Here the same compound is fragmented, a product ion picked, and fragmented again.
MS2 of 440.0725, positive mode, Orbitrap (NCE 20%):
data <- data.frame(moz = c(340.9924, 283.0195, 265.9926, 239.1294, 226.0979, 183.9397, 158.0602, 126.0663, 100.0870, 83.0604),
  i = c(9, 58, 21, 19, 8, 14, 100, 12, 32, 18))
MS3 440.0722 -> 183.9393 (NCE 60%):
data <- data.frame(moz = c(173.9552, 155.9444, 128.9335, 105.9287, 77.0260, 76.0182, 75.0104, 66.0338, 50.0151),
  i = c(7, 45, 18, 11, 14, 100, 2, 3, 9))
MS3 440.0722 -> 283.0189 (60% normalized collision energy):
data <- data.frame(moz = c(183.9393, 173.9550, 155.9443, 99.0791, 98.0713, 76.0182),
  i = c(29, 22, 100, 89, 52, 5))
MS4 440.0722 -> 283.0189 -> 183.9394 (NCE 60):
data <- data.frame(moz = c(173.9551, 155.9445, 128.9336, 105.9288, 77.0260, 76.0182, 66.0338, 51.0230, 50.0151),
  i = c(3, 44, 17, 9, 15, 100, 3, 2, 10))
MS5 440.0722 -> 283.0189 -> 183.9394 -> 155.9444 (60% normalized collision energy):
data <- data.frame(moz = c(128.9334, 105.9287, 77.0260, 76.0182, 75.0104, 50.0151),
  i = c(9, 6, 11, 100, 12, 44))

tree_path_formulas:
C20H19BrN5O2+ -(C14H16N4O)-> C6H3BrNO+
C20H19BrN5O2+ -(C10H7NO)-> C10H12BrN4O+ -(C4H9N3)-> C6H3BrNO+ -(CO)-> C5H3BrN+
In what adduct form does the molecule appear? [M+H]+. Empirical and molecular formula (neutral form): C20H18BrN5O2. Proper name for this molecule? 5-BROMO-N-METHYL-N-{2-[5-(5-METHYL-1H-INDOL-2-YL)-1,2,4-OXADIAZOL-3-YL]ETHYL}PYRIDINE-3-CARBOXAMIDE. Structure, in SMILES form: Cc1ccc2[nH]c(-c3nc(CCN(C)C(=O)c4cncc(Br)c4)no3)cc2c1.
